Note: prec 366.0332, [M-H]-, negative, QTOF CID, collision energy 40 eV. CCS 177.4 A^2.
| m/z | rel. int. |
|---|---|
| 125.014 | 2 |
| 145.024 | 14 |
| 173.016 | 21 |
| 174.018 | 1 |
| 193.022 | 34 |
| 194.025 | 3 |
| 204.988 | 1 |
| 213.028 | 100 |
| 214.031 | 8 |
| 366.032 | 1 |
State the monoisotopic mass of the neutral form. 367.0402. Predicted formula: C16H9F4N3OS. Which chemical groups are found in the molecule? amide; benzene ring; trifluoromethyl; aryl fluoride. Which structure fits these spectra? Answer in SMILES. Fc1ccc(-c2nsc(NC(=O)c3ccccc3C(F)(F)F)n2)cc1.
